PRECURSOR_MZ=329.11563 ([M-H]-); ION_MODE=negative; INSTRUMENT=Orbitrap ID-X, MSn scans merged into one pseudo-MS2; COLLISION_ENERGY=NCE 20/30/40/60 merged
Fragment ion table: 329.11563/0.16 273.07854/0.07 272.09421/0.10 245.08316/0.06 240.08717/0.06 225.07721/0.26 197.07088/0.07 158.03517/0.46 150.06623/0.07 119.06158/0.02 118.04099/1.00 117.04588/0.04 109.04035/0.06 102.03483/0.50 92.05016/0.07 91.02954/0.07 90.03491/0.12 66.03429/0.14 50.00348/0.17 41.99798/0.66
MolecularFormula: C15H15FN6O2
Present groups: amide, benzene ring, pyrrolidine
Structure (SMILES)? n1c(C)noc1C1CC(F)CN1C(=O)Cn1nnc2ccccc21
